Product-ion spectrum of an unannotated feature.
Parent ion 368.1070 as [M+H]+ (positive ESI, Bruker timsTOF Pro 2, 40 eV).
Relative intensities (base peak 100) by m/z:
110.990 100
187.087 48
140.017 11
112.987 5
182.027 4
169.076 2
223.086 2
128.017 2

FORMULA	C19H17N3O3S
SMILES	O=C(CCNC(=O)c1cccs1)Nc1cccnc1Oc1ccccc1
